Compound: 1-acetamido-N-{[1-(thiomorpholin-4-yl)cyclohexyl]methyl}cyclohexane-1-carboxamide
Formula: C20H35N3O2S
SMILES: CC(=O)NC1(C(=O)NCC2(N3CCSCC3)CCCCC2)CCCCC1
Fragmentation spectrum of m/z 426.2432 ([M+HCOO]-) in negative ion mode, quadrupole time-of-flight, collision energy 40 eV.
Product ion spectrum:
278.224 999 C16H28N3O-
320.235 650 C18H30N3O2-
338.227 548 C18H32N3OS-
380.239 915 C20H34N3O2S-
Collision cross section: 202.3
